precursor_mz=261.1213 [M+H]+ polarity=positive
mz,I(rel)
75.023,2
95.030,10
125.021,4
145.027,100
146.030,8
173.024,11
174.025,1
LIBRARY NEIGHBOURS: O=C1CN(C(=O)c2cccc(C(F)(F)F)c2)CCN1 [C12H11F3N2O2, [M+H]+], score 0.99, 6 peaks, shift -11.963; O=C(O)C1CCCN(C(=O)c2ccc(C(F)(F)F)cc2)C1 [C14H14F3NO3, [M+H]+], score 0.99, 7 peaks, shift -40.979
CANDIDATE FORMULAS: C12H15F3N2O (+1.4 ppm), C11H20ClF3O (-5.6 ppm), C15H14F2N2 (+5.8 ppm); 17 CHNOPSFCl formulas within 10 ppm
FORMULA: C12H15F3N2O
SMILES: CC(CN)CNC(=O)c1ccc(C(F)(F)F)cc1
INSTRUMENT: Bruker timsTOF Pro 2
COLLISION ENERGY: 60 eV
CCS: 162.0
